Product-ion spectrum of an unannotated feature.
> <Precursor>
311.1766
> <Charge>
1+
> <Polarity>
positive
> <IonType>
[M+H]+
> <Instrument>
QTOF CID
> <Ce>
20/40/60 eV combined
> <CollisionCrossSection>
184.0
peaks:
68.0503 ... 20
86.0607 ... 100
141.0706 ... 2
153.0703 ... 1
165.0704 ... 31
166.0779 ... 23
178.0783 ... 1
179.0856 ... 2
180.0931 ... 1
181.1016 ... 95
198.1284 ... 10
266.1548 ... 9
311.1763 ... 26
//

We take [M+H]+, so the intact neutral weighs 311.1766 - 1.0073 = 310.1693 Da.
25 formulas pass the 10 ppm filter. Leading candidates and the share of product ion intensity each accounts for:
C19H22N2O2 +3.9 ppm, 59%
C12H19FN8O +8.8 ppm, 56%
C24H22 -9.1 ppm, 53%
On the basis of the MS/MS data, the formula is C19H22N2O2 (+3.9 ppm; 10 rings and double bonds).
Candidate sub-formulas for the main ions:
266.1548 C18H20NO+, loss of formamide (or NH3 + CO) (CH3NO)
198.1284 C14H16N+, loss of C5H7NO2
181.1016 C14H13+, loss of C5H10N2O2
166.0779 C13H10+, loss of C6H13N2O2
165.0704 C13H9+, loss of C6H14N2O2
86.0607 C4H8NO+, loss of C15H15NO
68.0503 C4H6N+, loss of C15H17NO2
Likely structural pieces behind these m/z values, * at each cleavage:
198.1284 *NCc1cccc(-c2cccc(C)c2)c1
181.1016 *Cc1cccc(-c2cccc(C)c2)c1
166.0779 *c1cccc(-c2cccc(C)c2)c1
165.0704 *c1cccc(-c2cccc(C)c2)c1
Everything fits (2R,4R)-4-hydroxy-N-({3'-methyl-[1,1'-biphenyl]-3-yl}methyl)pyrrolidine-2-carboxamide, C19H22N2O2, SMILES Cc1cccc(-c2cccc(CNC(=O)C3CC(O)CN3)c2)c1.
